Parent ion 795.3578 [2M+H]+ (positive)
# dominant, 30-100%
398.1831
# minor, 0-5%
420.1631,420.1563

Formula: C20H23N5O4
Rdbe: 12
Instrument: Bruker timsTOF Pro 2
Collision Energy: 20 eV
Ccs: 284.7
